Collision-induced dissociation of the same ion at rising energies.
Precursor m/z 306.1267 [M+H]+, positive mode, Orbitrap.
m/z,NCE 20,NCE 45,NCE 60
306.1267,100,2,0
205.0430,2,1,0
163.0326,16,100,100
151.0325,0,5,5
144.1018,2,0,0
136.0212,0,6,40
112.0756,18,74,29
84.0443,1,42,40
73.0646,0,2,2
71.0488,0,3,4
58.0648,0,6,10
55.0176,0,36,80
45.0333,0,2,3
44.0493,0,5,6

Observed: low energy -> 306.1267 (C15H20N3O2S+) base peak; high energy -> 163.0326 (C8H7N2S+) base peak.
- What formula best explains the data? C15H19N3O2S
- Give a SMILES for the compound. COCCCNC(=O)C1CN(c2nc3ccccc3s2)C1
